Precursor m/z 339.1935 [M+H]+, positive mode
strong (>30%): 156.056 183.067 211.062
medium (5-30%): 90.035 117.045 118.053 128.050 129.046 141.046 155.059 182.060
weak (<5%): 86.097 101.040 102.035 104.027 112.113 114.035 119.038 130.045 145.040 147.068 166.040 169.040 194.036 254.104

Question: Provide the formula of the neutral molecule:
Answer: C18H22N6O
Question: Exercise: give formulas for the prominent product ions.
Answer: 211.062 C11H7N4O+, 183.067 C10H7N4+, 156.056 C9H6N3+, 141.046 C9H5N2+, 128.050 C9H6N+
Question: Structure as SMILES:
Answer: N#Cc1cnn(-c2ccc(C(=O)NCCN3CCCCC3)cc2)c1N
Question: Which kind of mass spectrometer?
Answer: Bruker timsTOF Pro 2
Question: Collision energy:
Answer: 60 eV
Question: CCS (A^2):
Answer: 194.0
